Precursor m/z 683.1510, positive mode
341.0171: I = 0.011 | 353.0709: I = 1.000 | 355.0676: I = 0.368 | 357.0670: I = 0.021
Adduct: [2M+Na]+
Formula: C14H19ClN2O3S
Instrument: Bruker timsTOF Pro 2
Collision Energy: 40 eV
Ccs: 240.0
